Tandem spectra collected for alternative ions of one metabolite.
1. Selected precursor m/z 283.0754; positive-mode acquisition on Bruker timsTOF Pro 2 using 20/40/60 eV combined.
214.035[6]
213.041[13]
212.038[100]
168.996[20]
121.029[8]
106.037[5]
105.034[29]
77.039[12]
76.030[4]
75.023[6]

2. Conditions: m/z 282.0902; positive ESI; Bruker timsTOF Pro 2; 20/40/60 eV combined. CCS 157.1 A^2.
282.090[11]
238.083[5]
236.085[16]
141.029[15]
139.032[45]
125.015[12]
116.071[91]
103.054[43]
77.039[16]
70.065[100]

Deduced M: 299.0947 from 283.0754 as [M+H-NH3]+, 299.0935 from 282.0902 as [M+H-H2O]+.
{"formula": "C12H17N3O4S", "fragments": "from the [M+H-H2O]+ precursor, 116.071 C5H10NO2+; 77.039 C6H5+; 70.065 C4H8N+", "smiles": "CNS(=O)(=O)c1ccc(C(=O)NCCCC(N)=O)cc1"}
